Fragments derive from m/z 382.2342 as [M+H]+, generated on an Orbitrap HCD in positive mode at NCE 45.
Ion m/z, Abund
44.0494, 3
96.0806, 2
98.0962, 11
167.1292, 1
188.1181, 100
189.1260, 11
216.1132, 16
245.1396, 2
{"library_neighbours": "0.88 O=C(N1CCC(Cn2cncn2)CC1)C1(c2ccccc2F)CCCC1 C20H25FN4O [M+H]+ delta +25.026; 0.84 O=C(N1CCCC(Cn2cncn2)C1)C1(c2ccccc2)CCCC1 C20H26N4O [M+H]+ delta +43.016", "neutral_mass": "381.2277", "formula": "C20H27N7O", "fragments": "216.1132 C12H14N3O+; 189.1260 C11H15N3+; 188.1181 C11H14N3+; 98.0962 C6H12N+; 44.0494 C2H6N+", "smiles": "C(C1CCCN(C(=O)Cc2c(C)nc3c(c(C)nn3C)c2C)C1)n1ccnn1"}
